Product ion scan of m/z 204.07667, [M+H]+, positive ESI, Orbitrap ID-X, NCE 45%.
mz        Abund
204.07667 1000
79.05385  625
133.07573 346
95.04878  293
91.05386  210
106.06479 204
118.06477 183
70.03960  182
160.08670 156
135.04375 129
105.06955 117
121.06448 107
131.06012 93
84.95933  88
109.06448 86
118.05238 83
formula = C10H9N3O2
smiles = Cc1cc(-n2cncn2)ccc1C(=O)O
